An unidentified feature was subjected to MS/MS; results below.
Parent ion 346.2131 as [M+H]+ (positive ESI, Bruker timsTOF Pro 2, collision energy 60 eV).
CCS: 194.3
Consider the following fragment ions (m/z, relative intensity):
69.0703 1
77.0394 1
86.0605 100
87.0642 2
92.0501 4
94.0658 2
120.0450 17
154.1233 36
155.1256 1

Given [M+H]+, one obtains M = 346.2131 - 1.0073 = 345.2058 Da.
Within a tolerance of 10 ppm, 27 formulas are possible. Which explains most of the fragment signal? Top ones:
C19H27N3O3 +1.7 ppm, 98%
C17H24FN7 -5.5 ppm, 98%
C15H23N9O +9.5 ppm, 98%
Both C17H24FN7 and C19H27N3O3 rationalize the MS/MS pattern to the same extent, and the correct formula is C19H27N3O3 (+1.7 ppm, RDBE 8).
So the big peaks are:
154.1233 C9H16NO+, loss of C10H12N2O2
120.0450 C7H6NO+, loss of C12H22N2O2
92.0501 C6H6N+, loss of C13H22N2O3
86.0605 C4H8NO+, loss of C15H20N2O2
Rough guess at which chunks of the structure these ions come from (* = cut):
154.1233 *C1COCCN1CC1CCC1
92.0501 *Nc1ccc(*)cc1
86.0605 *C1COCCN1*
ID: CCNC(=O)c1ccc(NC(=O)C2COCCN2CC2CCC2)cc1  FORMULA: C19H27N3O3
